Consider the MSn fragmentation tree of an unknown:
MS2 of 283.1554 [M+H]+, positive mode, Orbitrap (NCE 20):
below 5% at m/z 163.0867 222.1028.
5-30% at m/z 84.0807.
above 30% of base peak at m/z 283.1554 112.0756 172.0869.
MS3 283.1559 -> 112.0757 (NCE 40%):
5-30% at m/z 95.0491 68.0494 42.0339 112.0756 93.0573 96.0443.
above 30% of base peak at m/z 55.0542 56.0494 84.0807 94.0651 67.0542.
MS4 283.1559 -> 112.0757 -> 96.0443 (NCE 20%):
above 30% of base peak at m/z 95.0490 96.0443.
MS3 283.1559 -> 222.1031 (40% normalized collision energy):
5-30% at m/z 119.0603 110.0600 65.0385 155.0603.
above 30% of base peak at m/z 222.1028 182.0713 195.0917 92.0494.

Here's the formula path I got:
C16H19N4O+ -(C10H9N3)-> C6H10NO+ -(CH4)-> C5H6NO+
C16H19N4O+ -(C2H7NO)-> C14H12N3+
Determine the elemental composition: C16H18N4O. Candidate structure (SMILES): O=C(Nc1cnc(-c2ccccc2)nc1)C1CCNCC1.
